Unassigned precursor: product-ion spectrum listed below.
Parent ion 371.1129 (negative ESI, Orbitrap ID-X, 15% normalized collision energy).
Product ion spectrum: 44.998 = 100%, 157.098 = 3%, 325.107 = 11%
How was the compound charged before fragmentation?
[M+HCOO]-
Write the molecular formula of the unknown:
C14H19ClN4O3
What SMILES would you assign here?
N(Cc1ncccc1Cl)C(=O)N1CC(O)C(CC(=O)NC)C1
Structure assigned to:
rac-(3R,4S)-N-[(3-chloropyridin-2-yl)methyl]-3-hydroxy-4-[(methylcarbamoyl)methyl]pyrrolidine-1-carboxamide
